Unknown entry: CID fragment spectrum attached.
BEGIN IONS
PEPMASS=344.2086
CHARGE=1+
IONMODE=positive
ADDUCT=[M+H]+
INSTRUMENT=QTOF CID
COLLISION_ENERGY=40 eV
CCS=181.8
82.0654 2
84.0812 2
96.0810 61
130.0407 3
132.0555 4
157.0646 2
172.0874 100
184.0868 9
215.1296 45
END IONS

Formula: C18H25N5O2
Smiles: N#Cc1ccc(NCC2CCN(CCC(=O)N3CCOCC3)C2)nc1
